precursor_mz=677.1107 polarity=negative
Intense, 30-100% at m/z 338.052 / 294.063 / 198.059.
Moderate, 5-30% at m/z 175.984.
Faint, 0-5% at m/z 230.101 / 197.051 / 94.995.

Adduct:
[2M-H]-
Uncharged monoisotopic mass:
339.0599
Provide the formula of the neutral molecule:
C15H17NO4S2
Annotate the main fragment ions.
338.052 C15H16NO4S2-, 294.063 C14H16NO2S2-, 198.059 C9H12NO2S-
Identify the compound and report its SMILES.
c1(CC(=O)O)ccc(CCNS(=O)(=O)c2ccc(C)s2)cc1
Instrument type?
Bruker timsTOF Pro 2
Energy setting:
stepped 20/40/60 eV
Collision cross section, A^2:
241.3
